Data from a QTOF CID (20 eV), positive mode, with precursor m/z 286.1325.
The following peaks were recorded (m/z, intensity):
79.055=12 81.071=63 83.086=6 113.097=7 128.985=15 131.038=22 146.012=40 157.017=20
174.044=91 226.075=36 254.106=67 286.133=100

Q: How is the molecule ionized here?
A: [M+H]+
Q: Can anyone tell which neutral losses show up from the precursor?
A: CH4O (methanol) to 254.106
Q: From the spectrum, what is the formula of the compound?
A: C13H20ClN3O2
Q: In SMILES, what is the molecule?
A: CCn1ncc(Cl)c1C(=O)NC1(CCOC)CCC1
